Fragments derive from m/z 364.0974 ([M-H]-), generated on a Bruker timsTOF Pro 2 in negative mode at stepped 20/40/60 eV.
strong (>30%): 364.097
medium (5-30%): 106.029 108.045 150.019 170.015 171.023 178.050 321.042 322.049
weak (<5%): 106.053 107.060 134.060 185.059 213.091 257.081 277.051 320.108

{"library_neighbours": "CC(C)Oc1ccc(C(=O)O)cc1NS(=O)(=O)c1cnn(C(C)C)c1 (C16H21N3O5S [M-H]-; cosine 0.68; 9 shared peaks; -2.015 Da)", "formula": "C16H19N3O5S", "fragments": "321.042 C13H11N3O5S-; 178.050 C9H8NO3-; 171.023 C6H7N2O2S-; 150.019 C7H4NO3-; 106.029 C6H4NO-", "smiles": "CC(C)Oc1ccc(C(=O)O)cc1NS(=O)(=O)c1cnc2n1CCC2", "name": "4-(propan-2-yloxy)-3-{5H,6H,7H-pyrrolo[1,2-a]imidazole-3-sulfonamido}benzoic acid"}
